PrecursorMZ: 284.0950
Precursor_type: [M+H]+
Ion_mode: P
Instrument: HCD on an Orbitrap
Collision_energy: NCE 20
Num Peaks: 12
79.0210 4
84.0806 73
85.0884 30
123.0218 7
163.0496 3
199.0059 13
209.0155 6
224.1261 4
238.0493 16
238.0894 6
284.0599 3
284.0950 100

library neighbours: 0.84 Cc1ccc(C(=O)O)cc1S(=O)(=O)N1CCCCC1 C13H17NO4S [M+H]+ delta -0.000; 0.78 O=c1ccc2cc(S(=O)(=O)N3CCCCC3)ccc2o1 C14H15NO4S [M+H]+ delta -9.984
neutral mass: 283.0878
formula: C13H17NO4S
fragments: 199.0059 C8H7O4S+, 85.0884 C5H11N+, 84.0806 C5H10N+
neutral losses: C5H11N (piperidine) to 199.0059
diagnostic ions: 84.0806 = tetrahydropyridinium (piperidine type)
smiles: Cc1ccc(S(=O)(=O)N2CCCCC2)cc1C(=O)O
name: 2-methyl-5-(piperidin-1-ylsulfonyl)benzoic acid
